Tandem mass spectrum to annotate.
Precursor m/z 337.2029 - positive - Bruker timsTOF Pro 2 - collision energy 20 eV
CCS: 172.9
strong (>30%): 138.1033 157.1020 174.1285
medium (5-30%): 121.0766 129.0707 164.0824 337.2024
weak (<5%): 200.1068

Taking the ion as [M+H]+, the neutral mass is 337.2029 - 1.0073 = 336.1956 Da.
Filtering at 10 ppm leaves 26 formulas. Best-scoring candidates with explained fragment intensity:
C17H25FN4O2 -1.6 ppm, 100%
C20H24N4O +1.8 ppm, 100%
C10H22F2N10O +3.0 ppm, 91%
C13H21FN10 +6.4 ppm, 94%
C17H28N4OS -8.2 ppm, 100%
Result: C20H24N4O (+1.8 ppm, RDBE 11). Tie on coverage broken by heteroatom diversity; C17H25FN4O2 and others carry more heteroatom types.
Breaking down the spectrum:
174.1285 C12H16N+, loss of C8H9N3O
164.0824 C8H10N3O+, loss of C12H15N
157.1020 C12H13+, loss of C8H12N4O
138.1033 C7H12N3+, loss of C13H13NO
121.0766 C7H9N2+, loss of C13H16N2O
Rough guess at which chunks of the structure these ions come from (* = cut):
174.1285 *NCC1CC12CCc1ccccc12
164.0824 *C(=O)NC1CCc2[nH]ncc2C1
157.1020 *CC1CC12CCc1ccccc12
138.1033 *NC1CCc2[nH]ncc2C1
Spectrum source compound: c1ccc2c(c1)CCC21CC1CNC(=O)NC1CCc2[nH]ncc2C1, C20H24N4O.
